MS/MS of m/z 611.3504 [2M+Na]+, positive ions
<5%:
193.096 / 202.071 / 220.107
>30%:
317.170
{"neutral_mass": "294.1804", "formula": "C13H22N6O2", "precursor_ion": "C26H44N12NaO4+", "fragments": "317.170 C13H22N6NaO2+", "groups": "urea", "smiles": "CC1COCCCN1C(=O)NCc1nnnn1CC1CC1", "instrument": "Bruker timsTOF Pro 2", "collision_energy": "40 eV", "ccs": "238.5"}
